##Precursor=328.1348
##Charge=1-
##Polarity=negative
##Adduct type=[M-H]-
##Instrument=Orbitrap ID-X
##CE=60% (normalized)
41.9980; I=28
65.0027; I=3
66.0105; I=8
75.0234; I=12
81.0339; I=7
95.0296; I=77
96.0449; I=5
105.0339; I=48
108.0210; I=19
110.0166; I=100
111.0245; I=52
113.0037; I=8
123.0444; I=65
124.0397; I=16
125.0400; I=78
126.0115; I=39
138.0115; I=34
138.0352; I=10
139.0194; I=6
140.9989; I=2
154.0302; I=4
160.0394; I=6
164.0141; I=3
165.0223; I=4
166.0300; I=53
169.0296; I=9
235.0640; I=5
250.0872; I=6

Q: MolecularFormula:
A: C19H20FNO3
Q: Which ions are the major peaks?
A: 105.0339 C7H5O-; 95.0296 C6H4F-; 41.9980 CNO-
Q: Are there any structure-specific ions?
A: 41.9980 = cyanate
Q: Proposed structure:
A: COc1ccc(C(=O)NCC(O)(c2ccccc2)C2CC2)cc1F
